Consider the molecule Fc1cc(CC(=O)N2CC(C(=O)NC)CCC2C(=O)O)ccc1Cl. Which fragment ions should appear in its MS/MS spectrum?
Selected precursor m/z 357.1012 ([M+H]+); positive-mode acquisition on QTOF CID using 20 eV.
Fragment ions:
112.075 ; intensité 5 <C6H10NO+>
124.076 ; intensité 9 <C7H10NO+>
141.104 ; intensité 69 <C7H13N2O+>
187.109 ; intensité 22
293.087 ; intensité 9
311.096 ; intensité 100 <C15H17ClFN2O2+>
339.089 ; intensité 6 <C16H17ClFN2O3+>
CCS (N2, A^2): 249.8
